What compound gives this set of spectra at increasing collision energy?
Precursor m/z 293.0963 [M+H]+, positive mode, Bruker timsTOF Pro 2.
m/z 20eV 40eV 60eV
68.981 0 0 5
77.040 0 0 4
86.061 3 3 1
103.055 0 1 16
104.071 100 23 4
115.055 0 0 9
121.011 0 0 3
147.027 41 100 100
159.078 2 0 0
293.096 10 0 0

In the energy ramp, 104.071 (C4H10NO2+) starts as the base peak and 147.027 (C9H7S+) ends as it.
fragments	147.027 C9H7S+; 104.071 C4H10NO2+
formula	C14H16N2O3S
smiles	O=C(NCc1cc2ccccc2s1)NC1COCC1O
